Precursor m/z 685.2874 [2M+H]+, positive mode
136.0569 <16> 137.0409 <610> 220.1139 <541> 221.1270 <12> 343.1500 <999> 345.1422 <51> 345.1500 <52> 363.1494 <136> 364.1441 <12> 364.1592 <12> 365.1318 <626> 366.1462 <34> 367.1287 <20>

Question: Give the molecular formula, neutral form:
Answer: C16H23FN2O3S
Question: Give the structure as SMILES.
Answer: CCN(C1CCN(C(=O)c2cc(C)ccc2F)CC1)S(C)(=O)=O
Question: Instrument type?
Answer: Bruker timsTOF Pro 2
Question: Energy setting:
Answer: stepped 20/40/60 eV
Question: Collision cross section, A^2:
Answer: 255.5
